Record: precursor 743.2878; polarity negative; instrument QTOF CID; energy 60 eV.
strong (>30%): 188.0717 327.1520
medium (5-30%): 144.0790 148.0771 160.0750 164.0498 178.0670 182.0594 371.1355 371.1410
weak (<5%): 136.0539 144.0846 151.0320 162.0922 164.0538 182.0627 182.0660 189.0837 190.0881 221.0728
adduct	[2M-H]-
formula	C20H21FN2O4
smiles	Cc1ccc(C(=O)NCC(=O)N(CC(=O)O)Cc2ccc(F)cc2)cc1C
